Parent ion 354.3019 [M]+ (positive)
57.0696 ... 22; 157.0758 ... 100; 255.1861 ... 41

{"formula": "C24H38N2+", "precursor_ion": "C24H38N2+", "fragments": "255.1861 C17H23N2+, 157.0758 C10H9N2+, 57.0696 C4H9+", "diagnostic_ions": "57.0696 = butyl cation", "groups": "pyridine", "smiles": "CCCCCCC[n+]1ccc(-c2cc[n+](CCCCCCC)cc2)cc1", "name": "1,1'-diheptyl-4,4'-bipyridinium", "instrument": "Orbitrap ID-X", "collision_energy": "60% (normalized)"}
